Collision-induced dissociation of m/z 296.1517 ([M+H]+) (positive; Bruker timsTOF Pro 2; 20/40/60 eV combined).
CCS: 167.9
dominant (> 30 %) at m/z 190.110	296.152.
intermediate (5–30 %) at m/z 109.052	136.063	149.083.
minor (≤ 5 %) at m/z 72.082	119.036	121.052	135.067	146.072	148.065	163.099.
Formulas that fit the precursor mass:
C16H17N5O (+3.8 ppm), C10H19F2N5O3 (-4.0 ppm), C11H17F4N5 (+8.2 ppm), C15H21NO5 (+8.3 ppm); 20 CHNOPSFCl formulas within 10 ppm
Identify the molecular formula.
C16H17N5O
Fragment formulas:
190.110 C9H12N5+; 136.063 C5H6N5+; 121.052 C5H5N4+
What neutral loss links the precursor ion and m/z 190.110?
C7H6O
Substructures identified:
benzene ring, pyrazole, pyrimidine
Molecular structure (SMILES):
CC1(C)CN(c2ncnc3[nH]ncc23)Cc2ccccc2O1
